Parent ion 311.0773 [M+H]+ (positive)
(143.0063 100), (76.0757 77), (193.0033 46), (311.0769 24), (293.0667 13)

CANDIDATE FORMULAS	C12H14ClF3N2O2 (+1.4 ppm), C15H13ClF2N2O (+5.1 ppm), C8H15FN6O2S2 (+5.9 ppm), C11H18O8S (-7.1 ppm), C8H18F3N2O3PS (-8.9 ppm); 65 CHNOPSFCl formulas within 10 ppm
FORMULA	C12H14ClF3N2O2
NEUTRAL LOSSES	H2O (water) to 293.0667
GROUPS	alcohol; urea; benzene ring; trifluoromethyl; aryl chloride
SMILES	CN(CCO)C(=O)NC(c1ccc(Cl)cc1)C(F)(F)F
NAME	1-[1-(4-chlorophenyl)-2,2,2-trifluoroethyl]-3-(2-hydroxyethyl)-3-methylurea
INSTRUMENT	Bruker timsTOF Pro 2
COLLISION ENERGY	stepped 20/40/60 eV
CCS	167.7
